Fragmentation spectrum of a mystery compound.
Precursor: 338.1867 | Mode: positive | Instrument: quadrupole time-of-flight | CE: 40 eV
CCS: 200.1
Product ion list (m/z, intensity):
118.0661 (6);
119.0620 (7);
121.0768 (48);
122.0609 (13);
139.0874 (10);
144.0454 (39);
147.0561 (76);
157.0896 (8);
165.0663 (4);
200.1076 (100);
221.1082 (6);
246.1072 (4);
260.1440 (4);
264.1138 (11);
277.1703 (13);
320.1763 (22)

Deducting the [M+H]+ adduct from the precursor gives 338.1867 - 1.0073 = 337.1794 Da.
30 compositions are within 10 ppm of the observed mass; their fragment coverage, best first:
C20H23N3O2 +1.2 ppm, 97%
C17H24FN3O3 -2.2 ppm, 95%
C13H20FN9O +5.8 ppm, 94%
C17H27N3O2S -8.8 ppm, 84%
C15H24ClN7 +3.7 ppm, 82%
Chosen: C20H23N3O2. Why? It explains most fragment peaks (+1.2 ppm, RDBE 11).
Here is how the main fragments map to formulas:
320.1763 C20H22N3O+, loss of water (H2O)
264.1138 C16H14N3O+, loss of C4H10O
200.1076 C13H14NO+, loss of C7H10N2O
147.0561 C8H7N2O+, loss of C12H17NO
144.0454 C9H6NO+, loss of C11H18N2O
122.0609 C7H8NO+, loss of C13H16N2O
121.0768 C7H9N2+, loss of C13H15NO2
Structural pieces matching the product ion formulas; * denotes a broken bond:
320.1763 *CC(NC(=O)c1cc2cc(C(C)(C)C)ccc2[nH]1)c1cccnc1
264.1138 *CC(NC(=O)c1cc2cc(*)ccc2[nH]1)c1cccnc1
200.1076 *C(=O)c1cc2cc(C(C)(C)C)ccc2[nH]1
147.0561 *CC(NC(*)=O)c1cccnc1
The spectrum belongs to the C20H23N3O2 compound CC(C)(C)c1ccc2[nH]c(C(=O)NC(CO)c3cccnc3)cc2c1.
